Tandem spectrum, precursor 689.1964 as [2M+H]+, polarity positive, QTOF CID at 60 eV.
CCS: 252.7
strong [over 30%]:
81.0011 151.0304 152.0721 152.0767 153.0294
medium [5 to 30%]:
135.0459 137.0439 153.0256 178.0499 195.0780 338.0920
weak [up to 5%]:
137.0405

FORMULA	C15H21ClN2O3S
GROUPS	sulfone, urea, benzene ring, aryl chloride
SMILES	CC(CCS(C)(=O)=O)NC(=O)NC1CCc2cc(Cl)ccc21
